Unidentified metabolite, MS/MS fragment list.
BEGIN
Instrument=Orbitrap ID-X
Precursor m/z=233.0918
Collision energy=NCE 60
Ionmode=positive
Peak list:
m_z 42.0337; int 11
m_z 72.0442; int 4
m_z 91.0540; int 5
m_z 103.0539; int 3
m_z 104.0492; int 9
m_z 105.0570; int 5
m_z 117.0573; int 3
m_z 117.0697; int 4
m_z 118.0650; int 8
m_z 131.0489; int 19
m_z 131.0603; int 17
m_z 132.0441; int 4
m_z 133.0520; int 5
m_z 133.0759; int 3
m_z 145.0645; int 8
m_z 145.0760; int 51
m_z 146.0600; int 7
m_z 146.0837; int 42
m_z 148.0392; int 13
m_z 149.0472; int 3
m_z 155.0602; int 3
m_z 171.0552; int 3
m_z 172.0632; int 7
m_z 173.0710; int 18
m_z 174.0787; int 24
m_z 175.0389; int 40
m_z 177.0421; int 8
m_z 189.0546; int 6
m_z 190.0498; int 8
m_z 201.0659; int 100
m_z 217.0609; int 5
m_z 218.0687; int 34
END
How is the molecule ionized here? [M+H]+. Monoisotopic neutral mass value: 232.0848. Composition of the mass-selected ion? C12H13N2O3+. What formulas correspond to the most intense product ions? 218.0687 C11H10N2O3+; 201.0659 C11H9N2O2+; 174.0787 C10H10N2O+; 146.0837 C9H10N2+; 145.0760 C9H9N2+. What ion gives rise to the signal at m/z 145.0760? C9H9N2+. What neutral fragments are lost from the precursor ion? CH3 (a methyl radical) to 218.0687, CH4O (methanol) to 201.0659. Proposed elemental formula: C12H12N2O3. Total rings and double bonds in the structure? 8. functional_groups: carboxylic acid; methoxy; benzene ring; pyrazole. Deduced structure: COc1ccc(C(=O)O)cc1-c1ccn(C)n1.
